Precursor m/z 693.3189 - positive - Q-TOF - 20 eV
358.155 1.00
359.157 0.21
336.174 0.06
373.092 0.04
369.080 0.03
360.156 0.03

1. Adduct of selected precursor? [2M+Na]+
2. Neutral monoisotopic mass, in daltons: 335.1645
3. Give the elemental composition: C17H22FN3O3
